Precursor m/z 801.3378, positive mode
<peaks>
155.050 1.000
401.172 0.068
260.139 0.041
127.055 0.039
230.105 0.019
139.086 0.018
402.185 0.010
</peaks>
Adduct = [2M+H]+
Formula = C22H20N6O2
Rdbe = 16
Smiles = O=C(NC1CCCN(C(=O)c2cnc3[nH]nnc3c2)C1)c1ccc2ccccc2c1
Instrument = Bruker timsTOF Pro 2
Collision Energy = 60 eV
Ccs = 279.6
